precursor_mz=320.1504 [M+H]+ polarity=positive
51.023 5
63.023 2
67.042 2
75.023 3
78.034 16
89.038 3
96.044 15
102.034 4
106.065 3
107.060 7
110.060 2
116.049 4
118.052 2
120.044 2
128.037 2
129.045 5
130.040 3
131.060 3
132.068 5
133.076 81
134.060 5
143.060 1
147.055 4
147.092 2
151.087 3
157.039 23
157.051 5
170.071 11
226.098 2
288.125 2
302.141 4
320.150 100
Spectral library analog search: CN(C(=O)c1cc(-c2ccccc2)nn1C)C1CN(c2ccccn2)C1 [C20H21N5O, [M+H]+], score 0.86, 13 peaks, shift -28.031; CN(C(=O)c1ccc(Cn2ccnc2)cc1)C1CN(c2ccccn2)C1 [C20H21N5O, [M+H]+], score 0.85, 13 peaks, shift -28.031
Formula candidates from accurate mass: C10H18F5N5O (-0.1 ppm), C18H17N5O (-0.6 ppm), C10H21N7O3S (+1.5 ppm), C8H23F2N7S2 (+2.1 ppm), C8H23FN5O5P (+3.3 ppm); 17 CHNOPSFCl formulas within 5 ppm
Determine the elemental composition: C18H17N5O
MS2 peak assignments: 170.071 C10H8N3+, 157.039 C9H5N2O+, 133.076 C8H9N2+, 129.045 C8H5N2+, 107.060 C6H7N2+, 96.044 C5H6NO+, 78.034 C5H4N+, 51.023 C4H3+
What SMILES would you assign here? CN(C(=O)c1ccc2nccnc2c1)C1CN(c2ccccn2)C1
Which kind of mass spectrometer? Orbitrap ID-X, MSn scans merged into one pseudo-MS2
CE: stepped or merged NCE 20/40/45/60
